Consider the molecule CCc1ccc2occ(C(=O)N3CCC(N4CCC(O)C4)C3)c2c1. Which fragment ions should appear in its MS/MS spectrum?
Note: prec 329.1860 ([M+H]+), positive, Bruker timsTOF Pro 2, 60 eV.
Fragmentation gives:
```text
* (91.0546 12) <C7H7+>
* (102.0470 6) <C8H6+>
* (115.0549 24) <C9H7+>
* (117.0704 8) <C9H9+>
* (130.0422 25) <C9H6O+>
* (158.0369 9) <C10H6O2+>
* (173.0603 100) <C11H9O2+>
```
